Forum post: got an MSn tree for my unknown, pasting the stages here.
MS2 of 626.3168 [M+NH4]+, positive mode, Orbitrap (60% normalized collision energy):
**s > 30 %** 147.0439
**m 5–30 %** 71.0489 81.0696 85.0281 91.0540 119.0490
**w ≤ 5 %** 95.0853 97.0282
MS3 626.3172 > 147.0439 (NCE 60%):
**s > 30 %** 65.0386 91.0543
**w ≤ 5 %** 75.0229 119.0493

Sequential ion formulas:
C31H48NO12+ -(C22H41NO10)-> C9H7O2+
Formula	C31H44O12
Class	Terpene glycosides
Name	ligurobustoside C
Smiles	CC(C)=CCCC(C)=CCOC1OC(CO)C(OC(=O)C=Cc2ccc(O)cc2)C(OC2OC(C)C(O)C(O)C2O)C1O
